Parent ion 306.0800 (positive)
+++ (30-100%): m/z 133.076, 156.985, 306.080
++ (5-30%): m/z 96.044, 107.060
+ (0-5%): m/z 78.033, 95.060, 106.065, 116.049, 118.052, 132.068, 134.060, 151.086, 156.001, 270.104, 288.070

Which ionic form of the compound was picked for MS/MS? [M+H]+
Determine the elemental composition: C15H13ClFN3O
Precursor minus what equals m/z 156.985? C8H11N3
Putative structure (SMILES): c1ccc(N2CC(NC(=O)c3ccc(F)cc3Cl)C2)nc1
Which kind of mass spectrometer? Orbitrap ID-X
Collision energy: stepped or merged NCE 20/45/60
